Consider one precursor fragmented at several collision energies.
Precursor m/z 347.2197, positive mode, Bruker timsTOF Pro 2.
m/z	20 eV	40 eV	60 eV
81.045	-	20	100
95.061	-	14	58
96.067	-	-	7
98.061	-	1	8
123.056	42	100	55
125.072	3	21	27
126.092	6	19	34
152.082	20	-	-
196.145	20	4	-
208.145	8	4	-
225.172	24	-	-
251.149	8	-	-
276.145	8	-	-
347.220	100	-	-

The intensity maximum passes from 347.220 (C17H27N6O2+) at low energy to 81.045 (C4H5N2+) at high energy.
{"adduct": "[M+H]+", "formula": "C17H26N6O2", "smiles": "CCN1CCOC(CNC(=O)CCc2c[nH]cn2)C1c1ccnn1C"}
